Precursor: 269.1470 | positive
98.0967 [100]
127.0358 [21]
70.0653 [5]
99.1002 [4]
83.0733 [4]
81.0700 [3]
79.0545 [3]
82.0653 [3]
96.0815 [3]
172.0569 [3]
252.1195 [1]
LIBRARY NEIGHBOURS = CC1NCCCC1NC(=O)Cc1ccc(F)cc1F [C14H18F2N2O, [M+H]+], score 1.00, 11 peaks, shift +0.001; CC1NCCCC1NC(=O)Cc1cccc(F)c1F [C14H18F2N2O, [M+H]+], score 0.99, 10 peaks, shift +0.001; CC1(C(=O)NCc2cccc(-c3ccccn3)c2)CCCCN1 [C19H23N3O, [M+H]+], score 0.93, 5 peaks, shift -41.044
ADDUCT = [M+H]+
CANDIDATE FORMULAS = C11H19F3N2O2 (-0.5 ppm), C12H23F2O2P (-2.4 ppm), C14H18F2N2O (+3.7 ppm), C7H21N6O3P (-5.8 ppm), C7H15F3N8 (+9.5 ppm); 17 CHNOPSFCl formulas within 10 ppm
FORMULA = C14H18F2N2O
SMILES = C(C(=O)NC1CCCNC1C)c1c(F)cccc1F
INSTRUMENT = Bruker timsTOF Pro 2
COLLISION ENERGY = 40 eV
CCS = 159.6
